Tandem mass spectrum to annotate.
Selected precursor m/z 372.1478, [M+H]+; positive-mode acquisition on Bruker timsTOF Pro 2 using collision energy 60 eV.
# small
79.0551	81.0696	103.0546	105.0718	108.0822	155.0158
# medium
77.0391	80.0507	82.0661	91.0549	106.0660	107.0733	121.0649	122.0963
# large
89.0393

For [M+H]+ the neutral molecule weighs 372.1478 - 1.0073 = 371.1405.
Accurate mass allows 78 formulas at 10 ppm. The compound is C17H25NO6S (+0.7 ppm, 6 rings plus double bonds).
Which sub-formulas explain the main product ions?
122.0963 C8H12N+, loss of C9H14O6S
121.0649 C8H9O+, loss of C9H17NO5S
91.0549 C7H7+, loss of C10H19NO6S; benzyl/tropylium
89.0393 C7H5+, loss of C10H21NO6S
82.0661 C5H8N+, loss of C12H18O6S
80.0507 C5H6N+, loss of C12H20O6S
77.0391 C6H5+, loss of C11H21NO6S; phenyl
Pieces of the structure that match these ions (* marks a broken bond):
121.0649 *c1cccc(COC)c1
91.0549 *Cc1cccc(*)c1
89.0393 *Cc1cccc(*)c1
77.0391 *c1cccc(*)c1
Identified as 2-{4-hydroxy-1-[3-(methoxymethyl)benzenesulfonyl]piperidin-4-yl}-2-methylpropanoic acid (C17H25NO6S); SMILES: COCc1cccc(S(=O)(=O)N2CCC(O)(C(C)(C)C(=O)O)CC2)c1
